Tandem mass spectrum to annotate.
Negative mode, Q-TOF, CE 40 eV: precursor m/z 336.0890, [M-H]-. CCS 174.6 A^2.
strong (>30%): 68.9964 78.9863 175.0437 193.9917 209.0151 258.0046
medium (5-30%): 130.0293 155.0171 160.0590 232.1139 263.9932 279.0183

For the [M-H]- case the neutral comes to 336.0890 + 1.0073 = 337.0963 Da.
Even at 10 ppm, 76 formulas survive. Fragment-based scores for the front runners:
C14H18F3NO3S +1.0 ppm, 96%
C12H20F5NS2 +1.6 ppm, 87%
C12H15N7O3S +1.7 ppm, 84%
C9H16FN7O4S -1.7 ppm, 92%
C14H18F3NO3S accounts for the largest share of fragment intensity and is selected (+1.0 ppm, RDBE 5).
Key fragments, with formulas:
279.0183 C10H8F3NO3S-, loss of C4H9
258.0046 C10H6F2NO3S-, loss of C4H11F
209.0151 C9H7NO3S-, loss of C5H10F3
155.0171 C7H7O2S-, loss of C7H10F3NO
78.9863 CH3O2S-, loss of C13H14F3NO
68.9964 CF3-, loss of C13H17NO3S
The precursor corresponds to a C14H18F3NO3S species with structure CC(C)(C)C(NC(=O)c1cccc(S(C)(=O)=O)c1)C(F)(F)F.
